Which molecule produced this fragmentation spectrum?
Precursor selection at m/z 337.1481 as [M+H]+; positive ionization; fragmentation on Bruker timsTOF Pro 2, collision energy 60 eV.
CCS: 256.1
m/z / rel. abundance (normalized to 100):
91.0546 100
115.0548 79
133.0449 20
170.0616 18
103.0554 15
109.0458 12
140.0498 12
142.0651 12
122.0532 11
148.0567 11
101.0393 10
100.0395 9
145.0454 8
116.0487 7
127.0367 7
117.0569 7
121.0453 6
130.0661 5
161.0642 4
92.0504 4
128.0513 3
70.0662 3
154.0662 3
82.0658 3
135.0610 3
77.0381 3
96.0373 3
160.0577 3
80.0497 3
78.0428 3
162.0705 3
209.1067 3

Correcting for [M+H]+, the parent compound comes out at 337.1481 - 1.0073 = 336.1408 Da.
Accurate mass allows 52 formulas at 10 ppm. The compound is C16H18F2N4O2 (+3.1 ppm, 9 rings plus double bonds).
MS2 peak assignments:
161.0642 C5H7F2N4+, loss of C11H12O2
127.0367 C7H5F2+, loss of C9H14N4O2
121.0453 C8H6F+, loss of C8H13FN4O2
100.0395 C4H6NO2+, loss of C12H13F2N3
91.0546 C7H7+, loss of C9H12F2N4O2
Substructure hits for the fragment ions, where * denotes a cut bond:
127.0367 *C(F)(F)c1ccccc1
Identification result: 1-(2,2-difluoro-2-phenylethyl)-4-(3-methoxypyrrolidine-1-carbonyl)-1H-1,2,3-triazole (C16H18F2N4O2) with SMILES COC1CCN(C(=O)c2cn(CC(F)(F)c3ccccc3)nn2)C1.
